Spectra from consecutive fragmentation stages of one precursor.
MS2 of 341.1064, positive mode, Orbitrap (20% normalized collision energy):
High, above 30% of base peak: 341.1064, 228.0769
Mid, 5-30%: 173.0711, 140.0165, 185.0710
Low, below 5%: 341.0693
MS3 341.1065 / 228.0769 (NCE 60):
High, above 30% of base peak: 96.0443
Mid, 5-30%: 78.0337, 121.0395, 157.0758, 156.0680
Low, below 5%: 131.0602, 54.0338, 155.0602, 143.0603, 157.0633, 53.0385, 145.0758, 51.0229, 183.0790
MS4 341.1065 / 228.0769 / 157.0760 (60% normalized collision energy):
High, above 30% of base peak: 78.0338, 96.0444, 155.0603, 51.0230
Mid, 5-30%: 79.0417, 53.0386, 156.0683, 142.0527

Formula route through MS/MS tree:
C17H17N4O2S+, minus C5H7NS gives C12H10N3O2+, minus C2HNO2 gives C10H9N2+
Determine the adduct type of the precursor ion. [M+H]+. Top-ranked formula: C17H16N4O2S. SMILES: Cc1nc(C)c(C(=O)N2CCc3nc4ccccn4c(=O)c3C2)s1.
